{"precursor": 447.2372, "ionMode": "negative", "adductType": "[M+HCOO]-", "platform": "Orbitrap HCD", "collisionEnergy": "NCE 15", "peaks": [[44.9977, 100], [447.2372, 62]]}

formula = C24H34O5
precursor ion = C25H35O7-
rdbe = 8
class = Steroid lactones
np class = Terpenoids / Steroids
smiles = CC12CCC(O)CC1(O)CCC1C2CCC2(C)C(c3ccc(=O)oc3)CCC12O
name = Telocinobufagin
reported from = Bufo bufo, Bufo gargarizans, Rhinella marina, Bufo bankorensis
